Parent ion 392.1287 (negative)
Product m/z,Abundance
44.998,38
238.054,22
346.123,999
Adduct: [M+HCOO]-
Formula: C17H21N3O3S
Fragments: 346.123 C17H20N3O3S-
Neutral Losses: CH2O2 (formic acid from the adduct) to 346.123
Smiles: CC1Cc2cc(S(=O)(=O)NC3CC(Cn4cccn4)C3)ccc2O1
Instrument: Orbitrap ID-X
Collision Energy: NCE 20
